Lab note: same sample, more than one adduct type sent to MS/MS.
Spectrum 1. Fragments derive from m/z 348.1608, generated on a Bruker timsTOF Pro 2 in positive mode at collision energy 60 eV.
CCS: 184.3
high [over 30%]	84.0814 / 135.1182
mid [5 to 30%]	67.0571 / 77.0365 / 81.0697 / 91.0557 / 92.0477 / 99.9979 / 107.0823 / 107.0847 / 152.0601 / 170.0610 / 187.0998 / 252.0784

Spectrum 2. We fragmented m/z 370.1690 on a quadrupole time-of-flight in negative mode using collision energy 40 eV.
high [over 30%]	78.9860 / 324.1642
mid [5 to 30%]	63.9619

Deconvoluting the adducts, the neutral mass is 325.1716 from 348.1608 as [M+Na]+; 325.1708 from 370.1690 as [M+HCOO]-.
{"formula": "C17H27NO3S", "fragments": "from the [M+HCOO]- precursor, 324.1642 C17H26NO3S-, 78.9860 CH3O2S-, 63.9619 O2S-", "smiles": "CS(=O)(=O)CC1(CNC(=O)C2C3CC4CC(C3)CC2C4)CC1"}
